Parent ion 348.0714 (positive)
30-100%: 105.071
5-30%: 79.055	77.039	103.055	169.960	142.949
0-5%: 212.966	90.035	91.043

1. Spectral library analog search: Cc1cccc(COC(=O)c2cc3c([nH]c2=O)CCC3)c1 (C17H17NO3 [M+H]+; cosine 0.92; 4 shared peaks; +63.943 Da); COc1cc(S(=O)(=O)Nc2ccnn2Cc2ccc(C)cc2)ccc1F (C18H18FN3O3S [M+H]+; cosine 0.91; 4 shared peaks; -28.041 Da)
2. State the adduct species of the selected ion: [M+H]+
3. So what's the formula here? C16H18BrN3O
4. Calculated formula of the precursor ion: C16H19BrN3O+
5. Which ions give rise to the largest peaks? 169.960 C6H5BrN+; 105.071 C8H9+; 103.055 C8H7+; 79.055 C6H7+; 77.039 C6H5+
6. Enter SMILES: Cc1ccc(CN(C)C(=O)Nc2ccc(Br)c(C)n2)cc1
7. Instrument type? Bruker timsTOF Pro 2
8. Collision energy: 60 eV
9. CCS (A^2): 173.3
